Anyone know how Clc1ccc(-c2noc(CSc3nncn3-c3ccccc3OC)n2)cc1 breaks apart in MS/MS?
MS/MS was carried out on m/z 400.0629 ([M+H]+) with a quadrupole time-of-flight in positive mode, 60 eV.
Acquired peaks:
# m/z, rel_int, annotation
91.0413, 4, 
94.0652, 4, 
108.0563, 5, 
118.0528, 4, C7H6N2+
120.0447, 11, 
121.0521, 7, 
122.0606, 29, 
132.0453, 4, 
134.0535, 4, 
151.0093, 100, 
161.0618, 10, 
166.0329, 76, 
174.0667, 8, C9H8N3O+
176.0269, 4, 
188.0281, 11, C9H6N3S+
189.0345, 5, 
204.0235, 4, 
205.0307, 10, 
